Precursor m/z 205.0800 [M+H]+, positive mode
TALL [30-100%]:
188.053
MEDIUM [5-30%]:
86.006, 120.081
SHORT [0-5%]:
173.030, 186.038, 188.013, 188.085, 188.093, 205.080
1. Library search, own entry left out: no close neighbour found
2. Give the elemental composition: C11H12N2S
3. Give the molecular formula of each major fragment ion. 188.053 C11H10NS+; 120.081 C8H10N+; 86.006 C3H4NS+
4. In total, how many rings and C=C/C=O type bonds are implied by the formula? 7
5. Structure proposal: NC(Cc1ccccc1)c1nccs1
6. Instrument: Orbitrap ID-X
7. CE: NCE 20%
